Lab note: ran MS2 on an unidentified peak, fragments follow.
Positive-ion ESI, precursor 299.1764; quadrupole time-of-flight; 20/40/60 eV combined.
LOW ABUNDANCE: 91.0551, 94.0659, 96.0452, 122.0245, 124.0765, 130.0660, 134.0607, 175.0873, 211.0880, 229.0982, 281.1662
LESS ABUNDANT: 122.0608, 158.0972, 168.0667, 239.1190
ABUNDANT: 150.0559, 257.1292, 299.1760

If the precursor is [M+H]+, then M = 299.1764 - 1.0073 = 298.1691 Da.
Candidate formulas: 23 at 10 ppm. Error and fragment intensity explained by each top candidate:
C11H22N8S +1.0 ppm, 85%
C18H22N2O2 +3.3 ppm, 97%
C13H23ClN6 +6.2 ppm, 53%
C11H19FN8O +8.5 ppm, 57%
Second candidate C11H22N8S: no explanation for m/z 122.0245. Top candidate C18H22N2O2: C6H4NO2+.
Of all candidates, C18H22N2O2 explains the product ions best (+3.3 ppm, RDBE 9).
Fragment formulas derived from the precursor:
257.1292 C15H17N2O2+, loss of propene (C3H6)
239.1190 C15H15N2O+, loss of C3H8O
158.0972 C11H12N+, loss of C7H11NO2
150.0559 C8H8NO2+, loss of C10H15N
122.0608 C7H8NO+, loss of C11H15NO
122.0245 C6H4NO2+, loss of C12H19N
94.0659 C6H8N+, loss of C12H15NO2
Each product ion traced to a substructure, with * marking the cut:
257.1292 *c1cccc(C)c1NC(=O)c1coc(C2CCC2)n1
150.0559 *C(=O)c1coc(C2CCC2)n1
122.0608 *c1coc(C2CCC2)n1
Structure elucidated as C1(c2nc(C(=O)Nc3c(C)cccc3C(C)C)co2)CCC1; its formula is C18H22N2O2.
